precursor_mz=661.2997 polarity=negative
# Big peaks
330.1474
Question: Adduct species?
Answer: [2M-H]-
Question: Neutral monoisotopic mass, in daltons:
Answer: 331.1532
Question: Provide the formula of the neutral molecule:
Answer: C17H21N3O4
Question: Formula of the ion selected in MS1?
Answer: C34H41N6O8-
Question: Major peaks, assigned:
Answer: 330.1474 C17H20N3O4-
Question: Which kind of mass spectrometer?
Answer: Bruker timsTOF Pro 2
Question: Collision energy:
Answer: 20 eV
Question: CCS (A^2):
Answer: 242.2
